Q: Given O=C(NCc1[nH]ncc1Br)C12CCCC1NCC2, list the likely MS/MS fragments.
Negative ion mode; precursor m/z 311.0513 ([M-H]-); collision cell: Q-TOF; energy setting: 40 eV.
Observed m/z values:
m_z = [78.9189,144.9408,151.0878,153.1029,174.9507,311.0510]
RelativeIntensity = [0.04,0.24,0.05,1.00,0.03,0.04]
CCS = 167.2
